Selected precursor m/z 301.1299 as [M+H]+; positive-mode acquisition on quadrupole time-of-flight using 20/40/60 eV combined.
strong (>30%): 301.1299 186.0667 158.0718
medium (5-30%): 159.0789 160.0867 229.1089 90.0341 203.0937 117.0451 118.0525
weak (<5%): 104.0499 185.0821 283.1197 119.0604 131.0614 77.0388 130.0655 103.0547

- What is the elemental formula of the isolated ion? C15H17N4O3+
- What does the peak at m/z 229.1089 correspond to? C12H13N4O+
- Key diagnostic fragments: 77.0388 = phenyl
- What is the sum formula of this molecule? C15H16N4O3
- Total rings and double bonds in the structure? 10
- Best-matching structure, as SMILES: Cc1nnc(-c2ccc(C(=O)NC3CC(C(=O)O)C3)cc2)[nH]1
